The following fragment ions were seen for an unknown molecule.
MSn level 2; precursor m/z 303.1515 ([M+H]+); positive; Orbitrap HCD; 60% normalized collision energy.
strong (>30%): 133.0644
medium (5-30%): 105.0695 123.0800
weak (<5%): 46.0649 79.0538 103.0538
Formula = C17H22N2OS
Smiles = Cc1ccc(C(=O)NCC(c2ccsc2)N(C)C)cc1C
